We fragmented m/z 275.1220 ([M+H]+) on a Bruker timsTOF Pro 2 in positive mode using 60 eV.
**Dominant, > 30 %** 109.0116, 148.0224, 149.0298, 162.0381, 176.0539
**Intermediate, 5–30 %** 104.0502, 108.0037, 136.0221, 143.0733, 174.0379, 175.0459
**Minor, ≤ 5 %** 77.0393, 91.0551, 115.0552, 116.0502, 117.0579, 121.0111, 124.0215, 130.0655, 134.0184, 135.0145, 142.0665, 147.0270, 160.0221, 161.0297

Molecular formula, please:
C15H18N2OS
Groups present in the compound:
amide, benzene ring, thiazole
Structure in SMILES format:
O=C(CCCc1nc2ccccc2s1)NCC1CC1
Any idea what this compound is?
4-(1,3-benzothiazol-2-yl)-N-(cyclopropylmethyl)butanamide
